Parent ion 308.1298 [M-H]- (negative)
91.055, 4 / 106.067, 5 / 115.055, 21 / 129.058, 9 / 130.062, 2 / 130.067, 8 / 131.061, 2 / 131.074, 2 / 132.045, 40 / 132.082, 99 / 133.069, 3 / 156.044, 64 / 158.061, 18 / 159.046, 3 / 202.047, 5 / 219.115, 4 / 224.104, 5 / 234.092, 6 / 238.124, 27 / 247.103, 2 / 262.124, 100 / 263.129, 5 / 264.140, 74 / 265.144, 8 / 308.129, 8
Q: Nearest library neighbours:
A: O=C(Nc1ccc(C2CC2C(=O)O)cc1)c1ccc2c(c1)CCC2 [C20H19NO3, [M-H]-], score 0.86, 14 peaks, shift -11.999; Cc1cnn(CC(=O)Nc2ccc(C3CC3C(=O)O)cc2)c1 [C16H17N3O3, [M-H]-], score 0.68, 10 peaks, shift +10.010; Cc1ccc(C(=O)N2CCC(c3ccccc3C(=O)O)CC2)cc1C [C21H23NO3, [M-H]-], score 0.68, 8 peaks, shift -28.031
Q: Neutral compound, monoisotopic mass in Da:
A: 309.1365
Q: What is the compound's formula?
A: C19H19NO3
Q: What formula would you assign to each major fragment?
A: 264.140 C18H18NO-, 262.124 C18H16NO-, 238.124 C16H16NO-, 158.061 C10H8NO-, 156.044 C10H6NO-, 132.082 C9H10N-, 132.045 C8H6NO-, 115.055 C9H7-
Q: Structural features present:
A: carboxylic acid; amide; benzene ring
Q: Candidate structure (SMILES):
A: c1cc(NC(=O)c2ccccc2CC)ccc1C1CC1C(=O)O
Q: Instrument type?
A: Bruker timsTOF Pro 2
Q: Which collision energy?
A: 40 eV
Q: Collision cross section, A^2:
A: 194.9
